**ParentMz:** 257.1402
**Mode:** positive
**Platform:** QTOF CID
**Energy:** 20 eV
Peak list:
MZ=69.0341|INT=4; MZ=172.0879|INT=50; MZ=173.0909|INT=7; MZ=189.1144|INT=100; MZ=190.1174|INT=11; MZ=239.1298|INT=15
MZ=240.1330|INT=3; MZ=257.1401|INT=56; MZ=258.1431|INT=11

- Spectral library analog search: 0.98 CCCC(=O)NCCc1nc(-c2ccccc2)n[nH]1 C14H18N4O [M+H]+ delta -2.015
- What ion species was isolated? [M+H]+
- Which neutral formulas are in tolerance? C14H16N4O (+2.0 ppm), C14H24S2 (+3.8 ppm), C11H22F2O2S (+8.1 ppm); 14 CHNOPSFCl formulas within 10 ppm
- So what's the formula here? C14H16N4O
- Which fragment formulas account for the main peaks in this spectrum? 239.1298 C14H15N4+; 189.1144 C10H13N4+; 172.0879 C10H10N3+; 69.0341 C4H5O+
- Losses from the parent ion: H2O (water) to 239.1298
- What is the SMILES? O=C(NCCc1nc(-c2ccccc2)n[nH]1)C1CC1
